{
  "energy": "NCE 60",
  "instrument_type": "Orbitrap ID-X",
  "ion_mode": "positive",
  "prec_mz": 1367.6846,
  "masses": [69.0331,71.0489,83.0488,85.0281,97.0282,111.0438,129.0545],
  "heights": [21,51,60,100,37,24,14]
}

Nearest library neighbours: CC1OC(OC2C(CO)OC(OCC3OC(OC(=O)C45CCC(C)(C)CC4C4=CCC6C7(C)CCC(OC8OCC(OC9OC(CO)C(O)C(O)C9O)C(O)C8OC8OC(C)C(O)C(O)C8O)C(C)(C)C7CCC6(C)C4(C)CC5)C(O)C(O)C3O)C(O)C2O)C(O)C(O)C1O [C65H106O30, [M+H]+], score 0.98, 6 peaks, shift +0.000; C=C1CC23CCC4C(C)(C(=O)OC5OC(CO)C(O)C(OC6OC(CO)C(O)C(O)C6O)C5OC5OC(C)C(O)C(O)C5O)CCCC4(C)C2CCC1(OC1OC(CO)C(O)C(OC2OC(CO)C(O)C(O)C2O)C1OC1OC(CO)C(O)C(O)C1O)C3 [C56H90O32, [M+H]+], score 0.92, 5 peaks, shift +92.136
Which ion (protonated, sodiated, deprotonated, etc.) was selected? [M+H]+
Top-ranked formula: C65H106O30
Elemental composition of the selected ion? C65H107O30+
Note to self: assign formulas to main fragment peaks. 111.0438 C6H7O2+; 97.0282 C5H5O2+; 85.0281 C4H5O2+; 83.0488 C5H7O+; 71.0489 C4H7O+
So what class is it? Lipids and lipid-like molecules / Prenol lipids
Propose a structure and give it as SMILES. CC1OC(OC2C(CO)OC(OCC3OC(OC(=O)C45CCC(C)(C)CC4C4=CCC6C7(C)CCC(OC8OCC(O)C(O)C8OC8OC(CO)C(O)C(O)C8OC8OC(C)C(O)C(O)C8O)C(C)(C)C7CCC6(C)C4(C)CC5)C(O)C(O)C3O)C(O)C2O)C(O)C(O)C1O
Compound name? Raddeanoside R8
